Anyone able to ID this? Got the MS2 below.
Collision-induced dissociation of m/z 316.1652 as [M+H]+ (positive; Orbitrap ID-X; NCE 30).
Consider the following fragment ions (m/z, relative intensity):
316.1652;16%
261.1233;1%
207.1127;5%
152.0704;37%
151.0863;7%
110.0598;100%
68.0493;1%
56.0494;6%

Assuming [M+H]+, what neutral mass results? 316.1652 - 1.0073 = 315.1579 Da.
17 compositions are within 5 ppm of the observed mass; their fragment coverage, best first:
C17H21N3O3 -1.2 ppm, 100%
C11H22N7O2P +2.1 ppm, 99%
C10H18FN9O2 +3.7 ppm, 99%
C14H22FN3O4 -4.8 ppm, 99%
Scoring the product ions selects C17H21N3O3 (mass error -1.2 ppm, RDBE 9).
Given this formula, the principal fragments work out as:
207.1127 C11H15N2O2+, loss of C6H7NO
152.0704 C8H10NO2+, loss of C9H12N2O
151.0863 C8H11N2O+, loss of C9H11NO2
110.0598 C6H8NO+, loss of C11H14N2O2
56.0494 C3H6N+, loss of C14H16N2O3
Bond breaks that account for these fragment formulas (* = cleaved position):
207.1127 *C1CN(C(=O)CCc2c(C)noc2C)C1
152.0704 *C(=O)CCc1c(C)noc1C
151.0863 *c1cc(OC2CN(*)C2)ccn1
110.0598 *Cc1c(C)noc1C
Confirmed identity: 3-(3,5-dimethyl-1,2-oxazol-4-yl)-1-{3-[(2-methylpyridin-4-yl)oxy]azetidin-1-yl}propan-1-one, C17H21N3O3, Cc1cc(OC2CN(C(=O)CCc3c(C)noc3C)C2)ccn1
